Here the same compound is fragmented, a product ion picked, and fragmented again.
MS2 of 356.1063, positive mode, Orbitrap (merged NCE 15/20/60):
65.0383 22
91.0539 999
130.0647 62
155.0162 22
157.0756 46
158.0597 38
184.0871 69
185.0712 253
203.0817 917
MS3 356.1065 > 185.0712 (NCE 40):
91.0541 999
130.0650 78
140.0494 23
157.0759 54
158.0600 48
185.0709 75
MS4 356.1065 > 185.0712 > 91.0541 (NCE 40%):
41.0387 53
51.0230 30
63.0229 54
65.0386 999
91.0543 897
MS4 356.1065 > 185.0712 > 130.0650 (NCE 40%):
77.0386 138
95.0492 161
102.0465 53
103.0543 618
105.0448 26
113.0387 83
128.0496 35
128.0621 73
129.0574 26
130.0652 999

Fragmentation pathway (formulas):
C18H18N3O3S+ -(C7H9NO2S)-> C11H9N2O+ -(C4H2N2O)-> C7H7+
C18H18N3O3S+ -(C7H9NO2S)-> C11H9N2O+ -(C2HNO)-> C9H8N+
Ion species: [M+H]+
What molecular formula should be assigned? C18H17N3O3S
What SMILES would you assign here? Cc1ccc(S(=O)(=O)NC(=O)c2ccn(Cc3ccccc3)n2)cc1
